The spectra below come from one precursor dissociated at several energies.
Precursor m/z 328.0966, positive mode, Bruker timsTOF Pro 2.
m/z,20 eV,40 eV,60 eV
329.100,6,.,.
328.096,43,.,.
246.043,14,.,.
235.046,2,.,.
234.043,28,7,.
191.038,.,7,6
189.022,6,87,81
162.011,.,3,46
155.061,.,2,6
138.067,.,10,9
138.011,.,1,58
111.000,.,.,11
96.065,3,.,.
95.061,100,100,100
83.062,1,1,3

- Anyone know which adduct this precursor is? [M+H]+
- From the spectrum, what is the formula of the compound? C16H14ClN5O
- Top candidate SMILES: Cc1n[nH]cc1CNC(=O)c1ccnc(-c2ccc(Cl)cc2)n1
- Name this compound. 2-(4-chlorophenyl)-N-[(3-methyl-1H-pyrazol-4-yl)methyl]pyrimidine-4-carboxamide
